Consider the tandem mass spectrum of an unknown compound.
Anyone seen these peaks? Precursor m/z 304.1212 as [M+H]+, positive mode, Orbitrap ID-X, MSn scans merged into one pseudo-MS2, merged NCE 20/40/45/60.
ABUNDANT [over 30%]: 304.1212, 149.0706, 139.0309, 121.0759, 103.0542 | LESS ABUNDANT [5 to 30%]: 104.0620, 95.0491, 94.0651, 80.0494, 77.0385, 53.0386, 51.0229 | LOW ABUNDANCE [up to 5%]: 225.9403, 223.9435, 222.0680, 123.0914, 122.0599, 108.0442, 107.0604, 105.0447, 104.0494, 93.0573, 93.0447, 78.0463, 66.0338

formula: C16H18ClN3O
smiles: Cn1cc(C2CC2C(=O)NCCc2ccc(Cl)cc2)cn1
